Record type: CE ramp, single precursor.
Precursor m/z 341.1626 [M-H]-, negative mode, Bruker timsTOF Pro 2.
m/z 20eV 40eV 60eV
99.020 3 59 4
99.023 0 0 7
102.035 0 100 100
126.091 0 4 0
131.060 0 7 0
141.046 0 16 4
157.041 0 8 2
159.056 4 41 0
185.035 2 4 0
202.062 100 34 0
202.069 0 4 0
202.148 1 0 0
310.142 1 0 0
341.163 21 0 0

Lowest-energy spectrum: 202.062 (C10H8N3O2-) on top. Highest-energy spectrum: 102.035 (C7H4N-) on top.
1. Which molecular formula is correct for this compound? C18H22N4O3
2. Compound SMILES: N#Cc1ccc(C(=O)NCC(=O)NCCC(=O)N2CCCCC2)cc1
